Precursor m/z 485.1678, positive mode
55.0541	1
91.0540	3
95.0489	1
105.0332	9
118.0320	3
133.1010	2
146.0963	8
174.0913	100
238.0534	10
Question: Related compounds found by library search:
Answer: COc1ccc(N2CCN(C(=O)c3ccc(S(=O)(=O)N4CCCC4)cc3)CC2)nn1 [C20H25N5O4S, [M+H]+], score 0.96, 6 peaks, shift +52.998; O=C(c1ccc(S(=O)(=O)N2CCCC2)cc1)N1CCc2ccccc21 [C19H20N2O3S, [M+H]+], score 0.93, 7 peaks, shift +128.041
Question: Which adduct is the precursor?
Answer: [M+H]+
Question: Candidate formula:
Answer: C24H28N4O3S2
Question: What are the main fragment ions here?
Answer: 238.0534 C11H12NO3S+; 174.0913 C11H12NO+; 146.0963 C10H12N+; 118.0320 C4H8NOS+; 105.0332 C7H5O+
Question: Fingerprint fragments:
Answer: 105.0332 = benzoyl
Question: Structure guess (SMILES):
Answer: Cc1ccc(C)c2sc(N3CCN(C(=O)c4ccc(S(=O)(=O)N5CCCC5)cc4)CC3)nc12
Question: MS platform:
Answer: Orbitrap ID-X
Question: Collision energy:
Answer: NCE 60
